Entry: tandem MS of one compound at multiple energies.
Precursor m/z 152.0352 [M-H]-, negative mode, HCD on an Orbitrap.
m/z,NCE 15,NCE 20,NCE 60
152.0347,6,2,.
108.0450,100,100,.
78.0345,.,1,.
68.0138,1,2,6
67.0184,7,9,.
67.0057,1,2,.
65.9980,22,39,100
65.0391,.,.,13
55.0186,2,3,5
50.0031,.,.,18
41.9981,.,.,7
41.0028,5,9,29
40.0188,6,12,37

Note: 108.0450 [C6H6NO-] is the top peak at low CE, replaced by 65.9980 [C3NO-] once the energy is high.
Question: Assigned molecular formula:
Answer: C7H7NO3
Question: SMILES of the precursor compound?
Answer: O=C(O)c1cnoc1C1CC1
